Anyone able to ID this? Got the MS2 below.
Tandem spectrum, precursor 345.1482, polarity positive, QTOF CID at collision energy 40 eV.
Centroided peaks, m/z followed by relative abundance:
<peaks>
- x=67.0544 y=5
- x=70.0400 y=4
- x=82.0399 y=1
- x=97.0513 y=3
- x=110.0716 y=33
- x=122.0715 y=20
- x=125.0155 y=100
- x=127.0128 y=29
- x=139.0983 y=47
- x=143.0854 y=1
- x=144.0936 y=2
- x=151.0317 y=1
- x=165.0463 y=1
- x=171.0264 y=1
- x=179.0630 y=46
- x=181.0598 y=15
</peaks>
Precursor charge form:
[M+H]+
Based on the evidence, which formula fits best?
C18H21ClN4O
Annotation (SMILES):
O=C(NCc1nncn1C1CC1)C1(c2cccc(Cl)c2)CCCC1
Common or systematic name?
1-(3-chlorophenyl)-N-[(4-cyclopropyl-4H-1,2,4-triazol-3-yl)methyl]cyclopentane-1-carboxamide
